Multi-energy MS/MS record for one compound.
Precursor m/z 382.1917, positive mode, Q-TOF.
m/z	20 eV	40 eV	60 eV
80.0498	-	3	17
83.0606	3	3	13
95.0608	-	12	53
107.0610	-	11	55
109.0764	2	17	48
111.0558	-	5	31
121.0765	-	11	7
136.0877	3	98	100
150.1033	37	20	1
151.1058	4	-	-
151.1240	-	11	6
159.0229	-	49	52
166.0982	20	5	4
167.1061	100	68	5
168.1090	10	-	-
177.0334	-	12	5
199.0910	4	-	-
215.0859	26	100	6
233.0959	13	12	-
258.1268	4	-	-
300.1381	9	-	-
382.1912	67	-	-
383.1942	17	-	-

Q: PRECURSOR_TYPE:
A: [M+H]+
Q: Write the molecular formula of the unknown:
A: C17H27N5O3S
Q: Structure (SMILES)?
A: n1cc(C2CN(S(=O)(=O)c3c(C)nn(CC(C)C)c3C)CCO2)cn1C
